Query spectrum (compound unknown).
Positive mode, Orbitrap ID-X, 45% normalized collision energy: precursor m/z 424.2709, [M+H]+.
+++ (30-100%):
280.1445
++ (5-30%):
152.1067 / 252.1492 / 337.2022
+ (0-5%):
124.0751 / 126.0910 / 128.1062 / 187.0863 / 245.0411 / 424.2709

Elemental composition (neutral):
C24H33N5O2
Common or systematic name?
1-[6-(4-METHYLPHENYL)PYRIDAZIN-3-YL]-N-[3-(MORPHOLIN-4-YL)PROPYL]PIPERIDINE-3-CARBOXAMIDE
Best-matching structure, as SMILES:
Cc1ccc(-c2ccc(N3CCCC(C(=O)NCCCN4CCOCC4)C3)nn2)cc1
